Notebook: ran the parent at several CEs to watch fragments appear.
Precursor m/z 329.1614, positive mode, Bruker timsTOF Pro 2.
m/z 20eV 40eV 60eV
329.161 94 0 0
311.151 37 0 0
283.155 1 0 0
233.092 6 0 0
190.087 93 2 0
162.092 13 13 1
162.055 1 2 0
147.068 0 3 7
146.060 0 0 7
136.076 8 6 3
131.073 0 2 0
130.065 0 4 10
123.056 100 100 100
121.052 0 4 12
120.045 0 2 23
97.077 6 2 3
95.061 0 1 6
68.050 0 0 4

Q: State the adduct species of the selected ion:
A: [M+H]+
Q: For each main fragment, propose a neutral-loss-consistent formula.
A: 311.151 C17H19N4O2+, 190.087 C11H12NO2+, 162.092 C10H12NO+, 130.065 C9H8N+, 123.056 C6H7N2O+, 120.045 C7H6NO+
Q: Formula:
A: C17H20N4O3
Q: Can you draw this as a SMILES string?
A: COc1ccccc1N1CCC(NC(=O)c2c(C)cnn2C)C1=O
